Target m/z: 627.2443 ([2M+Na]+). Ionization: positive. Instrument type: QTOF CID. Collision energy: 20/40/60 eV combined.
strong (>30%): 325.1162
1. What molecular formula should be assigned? C16H18N2O4
2. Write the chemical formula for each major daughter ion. 325.1162 C16H18N2NaO4+
